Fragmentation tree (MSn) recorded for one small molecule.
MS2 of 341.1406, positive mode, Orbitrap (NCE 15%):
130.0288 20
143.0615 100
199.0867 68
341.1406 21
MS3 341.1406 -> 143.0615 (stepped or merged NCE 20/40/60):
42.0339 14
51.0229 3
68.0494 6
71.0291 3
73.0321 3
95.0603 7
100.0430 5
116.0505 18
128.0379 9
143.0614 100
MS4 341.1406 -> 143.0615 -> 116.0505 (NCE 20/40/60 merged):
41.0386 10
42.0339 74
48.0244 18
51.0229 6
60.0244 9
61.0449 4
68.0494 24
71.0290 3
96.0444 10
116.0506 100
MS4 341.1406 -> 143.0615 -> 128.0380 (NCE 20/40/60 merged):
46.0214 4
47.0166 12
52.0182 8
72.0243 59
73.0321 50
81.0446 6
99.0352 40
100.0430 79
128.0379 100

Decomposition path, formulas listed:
C18H18FN4O2+ -(C12H10N2O)-> C6H8FN2O+ -(CHN)-> C5H7FNO+
C18H18FN4O2+ -(C12H10N2O)-> C6H8FN2O+ -(CH3)-> C5H5FN2O+
Q: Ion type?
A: [M+H]+
Q: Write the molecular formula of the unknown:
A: C18H17FN4O2
Q: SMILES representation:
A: CCc1ncnc(OC2CCN(C(=O)c3cccc(C#N)c3)C2)c1F
